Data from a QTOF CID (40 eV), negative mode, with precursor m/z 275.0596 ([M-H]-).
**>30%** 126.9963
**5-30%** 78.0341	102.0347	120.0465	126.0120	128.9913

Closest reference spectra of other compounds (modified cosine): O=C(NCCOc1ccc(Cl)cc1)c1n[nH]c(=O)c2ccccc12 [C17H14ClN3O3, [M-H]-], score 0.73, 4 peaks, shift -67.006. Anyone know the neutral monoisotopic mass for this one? 276.0666. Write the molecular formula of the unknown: C14H13ClN2O2. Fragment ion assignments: 126.9963 C6H4ClO-, 102.0347 C7H4N-, 78.0341 C5H4N-. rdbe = 9. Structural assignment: O=C(COc1ccc(Cl)cc1)NCc1cccnc1. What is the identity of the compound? 2-(4-chlorophenoxy)-N-[(pyridin-3-yl)methyl]acetamide.
